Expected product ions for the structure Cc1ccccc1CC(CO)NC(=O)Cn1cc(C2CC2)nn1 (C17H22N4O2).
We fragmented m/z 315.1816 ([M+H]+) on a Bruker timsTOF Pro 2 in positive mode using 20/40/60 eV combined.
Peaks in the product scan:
peak_mz = 77.0391; 79.0548; 91.0544; 94.0653; 103.0544; 105.0700; 115.0546; 119.0858; 128.0623; 131.0852; 139.0871; 140.0708; 148.1125; 269.1653; 287.1763; 315.1822
Abundance = 0.092; 0.080; 0.142; 0.197; 0.074; 1.000; 0.072; 0.137; 0.073; 0.433; 0.063; 0.088; 0.109; 0.144; 0.086; 0.637
assignment = C6H5+; C6H7+; C7H7+; -; C8H7+; C8H9+; C9H7+; C9H11+; C10H8+; C10H11+; -; -; C10H14N+; -; -; C17H23N4O2+
